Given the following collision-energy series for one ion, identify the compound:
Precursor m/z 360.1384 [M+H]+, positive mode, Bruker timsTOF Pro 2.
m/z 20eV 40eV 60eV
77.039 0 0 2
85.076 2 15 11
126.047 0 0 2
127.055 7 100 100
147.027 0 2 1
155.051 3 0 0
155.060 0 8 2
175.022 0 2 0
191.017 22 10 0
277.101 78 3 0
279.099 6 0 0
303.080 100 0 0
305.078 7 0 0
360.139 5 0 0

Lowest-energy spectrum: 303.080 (C15H15N2O3S+) on top. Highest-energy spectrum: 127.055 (C10H7+) on top.
fragments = 303.080 C15H15N2O3S+, 277.101 C14H17N2O2S+, 191.017 C10H7O2S+, 127.055 C10H7+, 85.076 C4H9N2+
formula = C18H21N3O3S
smiles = O=C(NC1CC1)N1CCN(S(=O)(=O)c2ccc3ccccc3c2)CC1
